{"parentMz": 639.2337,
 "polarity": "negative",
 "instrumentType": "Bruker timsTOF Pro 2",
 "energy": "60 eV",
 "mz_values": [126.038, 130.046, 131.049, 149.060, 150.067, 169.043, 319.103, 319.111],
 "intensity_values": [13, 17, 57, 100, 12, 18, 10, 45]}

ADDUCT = [2M-H]-
NEUTRAL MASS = 320.1195
FORMULA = C16H20N2O3S
GROUPS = amide, phenol, alcohol, benzene ring, thiazole
SMILES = CC(C)c1nc(C(=O)NC(CO)Cc2ccc(O)cc2)cs1
